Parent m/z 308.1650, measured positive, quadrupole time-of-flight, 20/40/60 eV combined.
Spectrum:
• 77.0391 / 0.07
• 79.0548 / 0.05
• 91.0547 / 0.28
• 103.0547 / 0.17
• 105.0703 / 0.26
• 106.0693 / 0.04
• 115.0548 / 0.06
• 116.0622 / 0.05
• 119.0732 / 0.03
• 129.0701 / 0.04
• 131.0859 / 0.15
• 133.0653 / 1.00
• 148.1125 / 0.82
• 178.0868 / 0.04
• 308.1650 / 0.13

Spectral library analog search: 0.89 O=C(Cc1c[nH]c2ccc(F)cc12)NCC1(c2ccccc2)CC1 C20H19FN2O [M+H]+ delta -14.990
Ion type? [M+H]+
Deduce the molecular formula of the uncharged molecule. C20H21NO2
Fragment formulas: 148.1125 C10H14N+, 133.0653 C9H9O+, 91.0547 C7H7+
Fingerprint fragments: 91.0547 = benzyl/tropylium, 77.0391 = phenyl
In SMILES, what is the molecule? N(CC1(c2ccccc2)CC1)C(=O)C1CCc2cccc(O)c21
Structure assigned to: 7-hydroxy-N-[(1-phenylcyclopropyl)methyl]-2,3-dihydro-1H-indene-1-carboxamide
